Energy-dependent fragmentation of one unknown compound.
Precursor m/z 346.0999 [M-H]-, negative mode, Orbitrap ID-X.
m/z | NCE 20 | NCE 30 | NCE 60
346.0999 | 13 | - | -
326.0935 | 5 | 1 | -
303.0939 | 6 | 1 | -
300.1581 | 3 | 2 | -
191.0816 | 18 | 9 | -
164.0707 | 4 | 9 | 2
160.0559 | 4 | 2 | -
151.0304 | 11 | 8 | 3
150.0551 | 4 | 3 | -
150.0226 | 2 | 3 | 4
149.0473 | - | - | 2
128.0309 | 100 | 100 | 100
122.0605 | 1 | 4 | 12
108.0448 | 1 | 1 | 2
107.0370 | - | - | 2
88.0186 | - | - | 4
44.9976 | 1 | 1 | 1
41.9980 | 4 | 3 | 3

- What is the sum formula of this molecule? C17H15F2N3O3
- Write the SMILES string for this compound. Cc1noc(C)c1-c1ccc(CNC(=O)Nc2c(F)cccc2F)o1
